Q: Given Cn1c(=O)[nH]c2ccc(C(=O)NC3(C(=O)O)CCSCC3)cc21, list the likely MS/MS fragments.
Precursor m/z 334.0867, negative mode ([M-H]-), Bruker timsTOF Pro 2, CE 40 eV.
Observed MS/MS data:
132.032 (3)
146.049 (2)
147.056 (100)
189.067 (18)
190.063 (6)
200.047 (2)
202.062 (4)
215.070 (6)
216.078 (12)
228.078 (6)
242.094 (9)
244.109 (27)
256.109 (8)
290.098 (19)
